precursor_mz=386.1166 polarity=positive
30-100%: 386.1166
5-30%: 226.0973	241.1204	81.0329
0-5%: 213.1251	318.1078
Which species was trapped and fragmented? [M+H]+
Formula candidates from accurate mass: C9H23ClF2N5O5P (0.0 ppm), C19H19N3O4S (-0.8 ppm), C13H24ClF4NO3S (-2.2 ppm); 71 CHNOPSFCl formulas within 5 ppm
Which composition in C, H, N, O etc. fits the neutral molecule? C19H19N3O4S
Fragment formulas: 226.0973 C13H12N3O+, 81.0329 C5H5O+
What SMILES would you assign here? Cn1nc(-c2ccccc2)cc1C(=O)N1CC(S(=O)(=O)Cc2ccco2)C1
Which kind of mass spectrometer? Orbitrap ID-X
Energy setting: NCE 20
